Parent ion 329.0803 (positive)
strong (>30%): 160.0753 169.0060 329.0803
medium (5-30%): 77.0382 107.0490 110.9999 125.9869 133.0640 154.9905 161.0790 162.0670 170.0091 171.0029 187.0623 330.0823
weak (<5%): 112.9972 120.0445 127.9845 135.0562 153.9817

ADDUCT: [M+H]+
CANDIDATE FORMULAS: C8H15Cl2FN8O (+0.1 ppm), C19H14F2OS (-1.0 ppm), C16H13ClN4O2 (+1.0 ppm), C15H17ClO6 (+5.1 ppm), C9H9F5N6O2 (+7.0 ppm); 93 CHNOPSFCl formulas within 10 ppm
FORMULA: C16H13ClN4O2
PRECURSOR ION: C16H14ClN4O2+
DIAGNOSTIC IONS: 77.0382 = phenyl
SMILES: COc1cc(Cl)ccc1C(=O)Nc1ccc(-c2nnc[nH]2)cc1
NAME: 4-chloro-2-methoxy-N-[4-(4H-1,2,4-triazol-3-yl)phenyl]benzamide
INSTRUMENT: Bruker timsTOF Pro 2
COLLISION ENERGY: stepped 20/40/60 eV
CCS: 183.7
